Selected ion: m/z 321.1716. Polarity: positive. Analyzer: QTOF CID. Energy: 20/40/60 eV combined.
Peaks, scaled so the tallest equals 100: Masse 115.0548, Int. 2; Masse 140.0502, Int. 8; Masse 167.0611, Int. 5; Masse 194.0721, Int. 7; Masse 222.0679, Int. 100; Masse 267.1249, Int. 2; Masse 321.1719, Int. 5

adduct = [M+H]+
precursor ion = C19H21N4O+
formula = C19H20N4O
smiles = CCN(CC1CC1)C(=O)c1cnn2c(-c3ccccc3)ccnc12
name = N-(cyclopropylmethyl)-N-ethyl-7-phenylpyrazolo[1,5-a]pyrimidine-3-carboxamide
